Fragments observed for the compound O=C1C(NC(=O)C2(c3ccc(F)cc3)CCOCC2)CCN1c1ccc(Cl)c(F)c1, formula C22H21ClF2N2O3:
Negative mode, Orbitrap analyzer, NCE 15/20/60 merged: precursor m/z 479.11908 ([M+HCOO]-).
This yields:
abundant (over 30%) at m/z 433.11363.
less abundant (5 to 30%) at m/z 197.02786 177.07135 144.00154.
low abundance (up to 5%) at m/z 253.01814 163.05566 44.99774.
